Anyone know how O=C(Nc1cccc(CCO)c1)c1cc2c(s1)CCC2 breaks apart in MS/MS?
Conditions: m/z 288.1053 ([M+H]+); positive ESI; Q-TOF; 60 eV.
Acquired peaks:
77.040 | 18
79.056 | 28
91.055 | 5
97.011 | 7
123.027 | 27
128.050 | 4
151.022 | 100
